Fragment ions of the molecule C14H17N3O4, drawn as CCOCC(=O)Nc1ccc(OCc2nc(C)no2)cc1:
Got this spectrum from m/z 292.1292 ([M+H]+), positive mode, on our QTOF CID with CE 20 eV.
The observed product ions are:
107.0498=13%(C7H7O+) 120.0448=10%(C7H6NO+) 149.0477=12%(C8H7NO2+) 151.0633=45%(C8H9NO2+) 166.0874=12%(C9H12NO2+) 177.0661=14%(C9H9N2O2+) 194.0809=13%(C10H12NO3+) 195.0896=47% 218.0933=100%(C11H12N3O2+) 292.1290=48%(C14H18N3O4+)
Ion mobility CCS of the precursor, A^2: 173.6
